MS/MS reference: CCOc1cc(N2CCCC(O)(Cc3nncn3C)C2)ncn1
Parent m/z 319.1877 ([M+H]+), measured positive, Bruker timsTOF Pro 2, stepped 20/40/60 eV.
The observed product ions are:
96.082 8 C6H10N+
98.069 9
124.052 6 C5H6N3O+
149.072 8 C8H9N2O+
167.083 7
177.068 7
190.099 16 C10H12N3O+
194.093 61 C9H12N3O2+
218.130 18 C12H16N3O+
222.125 62 C11H16N3O2+
301.178 32 C15H21N6O+
319.188 100 C15H23N6O2+
